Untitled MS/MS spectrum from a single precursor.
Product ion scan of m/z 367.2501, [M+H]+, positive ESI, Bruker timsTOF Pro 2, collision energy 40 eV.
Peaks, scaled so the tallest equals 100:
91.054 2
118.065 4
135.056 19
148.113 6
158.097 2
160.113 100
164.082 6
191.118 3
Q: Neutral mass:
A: 366.2420
Q: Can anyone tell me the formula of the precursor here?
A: C22H31N4O+
Q: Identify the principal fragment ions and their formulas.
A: 160.113 C11H14N+, 148.113 C10H14N+, 135.056 C7H7N2O+
Q: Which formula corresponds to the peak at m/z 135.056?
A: C7H7N2O+
Q: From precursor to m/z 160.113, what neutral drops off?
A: C11H17N3O
Q: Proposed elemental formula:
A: C22H30N4O
Q: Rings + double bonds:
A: 10
Q: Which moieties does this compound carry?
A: amide; aniline nitrogen; benzene ring; pyrrolidine; pyrazole
Q: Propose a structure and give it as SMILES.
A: CC(C)(C)n1nc(C2CC2)cc1C(=O)NCc1ccccc1N1CCCC1
